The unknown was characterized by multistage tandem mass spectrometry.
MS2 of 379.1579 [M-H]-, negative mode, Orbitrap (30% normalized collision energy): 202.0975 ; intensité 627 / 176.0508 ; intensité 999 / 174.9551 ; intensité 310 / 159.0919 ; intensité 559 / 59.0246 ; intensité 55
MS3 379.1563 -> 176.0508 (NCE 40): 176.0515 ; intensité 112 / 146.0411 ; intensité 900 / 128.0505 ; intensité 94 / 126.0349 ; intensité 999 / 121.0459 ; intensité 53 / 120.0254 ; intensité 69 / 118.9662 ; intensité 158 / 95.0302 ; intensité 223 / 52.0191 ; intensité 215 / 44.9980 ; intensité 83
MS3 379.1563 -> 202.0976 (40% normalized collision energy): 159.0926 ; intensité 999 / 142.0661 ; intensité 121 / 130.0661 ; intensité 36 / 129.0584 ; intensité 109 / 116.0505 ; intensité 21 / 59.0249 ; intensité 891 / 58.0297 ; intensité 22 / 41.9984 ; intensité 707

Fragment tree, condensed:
C21H20FN4O2- -(C10H8FNO)-> C11H12N3O-
Elemental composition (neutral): C21H21FN4O2
Top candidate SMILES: O=C(NCCc1c[nH]c2ccccc12)NC1CC(=O)N(c2ccc(F)cc2)C1
